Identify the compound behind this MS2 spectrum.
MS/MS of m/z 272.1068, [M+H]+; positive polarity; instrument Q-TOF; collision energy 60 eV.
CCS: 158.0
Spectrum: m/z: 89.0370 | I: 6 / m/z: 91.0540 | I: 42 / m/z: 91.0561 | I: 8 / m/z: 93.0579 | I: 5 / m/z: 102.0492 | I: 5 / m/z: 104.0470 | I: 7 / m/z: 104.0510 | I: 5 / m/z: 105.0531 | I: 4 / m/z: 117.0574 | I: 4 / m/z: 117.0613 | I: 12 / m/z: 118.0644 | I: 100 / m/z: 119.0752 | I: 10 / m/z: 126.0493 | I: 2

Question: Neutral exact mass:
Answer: 271.0991
Question: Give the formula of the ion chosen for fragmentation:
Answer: C11H18N3O3S+
Question: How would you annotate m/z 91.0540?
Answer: C7H7+
Question: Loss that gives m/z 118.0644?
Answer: C3H10N2O3S
Question: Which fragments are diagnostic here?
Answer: 91.0540 = benzyl/tropylium
Question: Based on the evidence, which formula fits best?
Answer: C11H17N3O3S
Question: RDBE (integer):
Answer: 5
Question: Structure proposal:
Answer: CNC(=O)NC(C)c1ccccc1NS(C)(=O)=O
